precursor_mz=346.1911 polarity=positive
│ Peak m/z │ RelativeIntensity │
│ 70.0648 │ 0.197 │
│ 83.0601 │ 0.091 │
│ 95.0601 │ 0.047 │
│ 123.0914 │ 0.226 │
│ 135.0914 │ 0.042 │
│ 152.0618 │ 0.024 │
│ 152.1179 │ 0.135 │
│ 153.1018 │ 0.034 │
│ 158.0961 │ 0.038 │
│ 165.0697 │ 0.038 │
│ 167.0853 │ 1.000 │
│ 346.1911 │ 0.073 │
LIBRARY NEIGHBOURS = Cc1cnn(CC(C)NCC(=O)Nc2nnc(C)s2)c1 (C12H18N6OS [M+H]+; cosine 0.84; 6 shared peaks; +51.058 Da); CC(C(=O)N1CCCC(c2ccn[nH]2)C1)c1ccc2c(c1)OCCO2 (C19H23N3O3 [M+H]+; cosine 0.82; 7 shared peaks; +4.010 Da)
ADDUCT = [M+H]+
FORMULA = C22H23N3O
FRAGMENTS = 167.0853 C13H11+; 152.1179 C8H14N3+; 123.0914 C7H11N2+; 83.0601 C4H7N2+; 70.0648 C4H8N+
GROUPS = amide; benzene ring; imidazole
SMILES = Cc1nccn1CC1CN(C(=O)C(c2ccccc2)c2ccccc2)C1
INSTRUMENT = Orbitrap ID-X
COLLISION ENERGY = NCE 45
